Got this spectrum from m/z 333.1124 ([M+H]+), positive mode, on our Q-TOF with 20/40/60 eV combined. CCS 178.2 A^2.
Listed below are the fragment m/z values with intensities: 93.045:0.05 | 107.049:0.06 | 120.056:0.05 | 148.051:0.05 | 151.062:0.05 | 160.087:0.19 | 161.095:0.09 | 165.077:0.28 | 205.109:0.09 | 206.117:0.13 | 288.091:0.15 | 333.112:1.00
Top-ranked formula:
C16H17ClN4O2
Anyone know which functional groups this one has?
amide; aniline nitrogen; benzene ring; piperidine; aryl chloride
Name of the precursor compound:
6-[4-(2-chlorophenoxy)piperidin-1-yl]pyrazine-2-carboxamide
Best-matching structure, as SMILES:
NC(=O)c1cncc(N2CCC(Oc3ccccc3Cl)CC2)n1
